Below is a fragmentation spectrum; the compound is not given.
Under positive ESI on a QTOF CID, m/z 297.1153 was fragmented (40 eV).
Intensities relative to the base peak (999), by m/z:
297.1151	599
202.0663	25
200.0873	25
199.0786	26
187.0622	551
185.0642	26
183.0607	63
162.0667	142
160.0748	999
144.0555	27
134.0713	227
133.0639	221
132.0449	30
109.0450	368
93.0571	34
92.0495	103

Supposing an [M+H]+ ion, M works out to 297.1153 - 1.0073 = 296.1080 Da.
formula_candidates=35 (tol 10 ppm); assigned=C16H13FN4O; error=+2.3 ppm; rdbe=12
Fragment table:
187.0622 C9H7N4O+, loss of C7H7F
132.0449 C8H6NO+, loss of C8H8FN3
109.0450 C7H6F+, loss of C9H8N4O; fluorobenzyl
92.0495 C6H6N+, loss of C10H8FN3O
What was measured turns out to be O=C(Cc1cccc(F)c1)Nc1cccc(-n2cnnc2)c1, i.e. C16H13FN4O.
